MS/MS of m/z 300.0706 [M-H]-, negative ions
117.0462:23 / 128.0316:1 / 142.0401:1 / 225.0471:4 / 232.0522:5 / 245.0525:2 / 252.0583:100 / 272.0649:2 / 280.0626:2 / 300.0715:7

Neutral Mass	301.0775
Formula	C14H9F2N5O
Rdbe	12
Groups	amide; benzene ring; aryl fluoride
Smiles	N(C(=O)c1ccc(-n2cnnn2)cc1)c1ccc(F)cc1F
Instrument	Bruker timsTOF Pro 2
Collision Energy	20 eV
Ccs	165.7
